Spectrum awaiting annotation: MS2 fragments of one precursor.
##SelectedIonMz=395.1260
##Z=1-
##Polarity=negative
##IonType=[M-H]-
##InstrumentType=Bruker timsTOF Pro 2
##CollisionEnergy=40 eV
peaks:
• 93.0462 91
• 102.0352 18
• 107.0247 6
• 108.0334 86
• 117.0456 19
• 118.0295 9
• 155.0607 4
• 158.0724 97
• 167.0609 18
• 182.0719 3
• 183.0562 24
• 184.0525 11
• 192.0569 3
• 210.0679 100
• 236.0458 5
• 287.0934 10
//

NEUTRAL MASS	396.1335
FORMULA	C22H16N6O2
RDBE	18
GROUPS	amide; nitrile; benzene ring; pyridine; pyrazole
NAME	N-[6-(3-cyanophenoxy)pyridin-3-yl]-5-methyl-1-(pyridin-2-yl)-1H-pyrazole-4-carboxamide
SMILES	O=C(Nc1ccc(Oc2cccc(C#N)c2)nc1)c1cnn(-c2ccccn2)c1C
